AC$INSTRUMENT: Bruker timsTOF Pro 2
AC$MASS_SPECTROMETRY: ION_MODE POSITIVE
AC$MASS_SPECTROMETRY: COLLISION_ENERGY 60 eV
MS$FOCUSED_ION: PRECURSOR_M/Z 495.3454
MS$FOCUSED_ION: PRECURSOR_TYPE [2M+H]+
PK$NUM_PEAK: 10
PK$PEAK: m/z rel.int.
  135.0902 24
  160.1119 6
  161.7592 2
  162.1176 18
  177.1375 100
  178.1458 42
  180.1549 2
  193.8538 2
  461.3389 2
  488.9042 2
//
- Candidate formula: C14H21N3O
- Interpreted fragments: 178.1458 C11H18N2+; 177.1375 C11H17N2+; 160.1119 C11H14N+; 135.0902 C8H11N2+
- IHD? 6
- Title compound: (2R)-2-amino-1-(3,5-dimethyl-2,3,4,5-tetrahydro-1H-1,5-benzodiazepin-1-yl)propan-1-one
- Deduced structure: CC1CN(C)c2ccccc2N(C(=O)C(C)N)C1
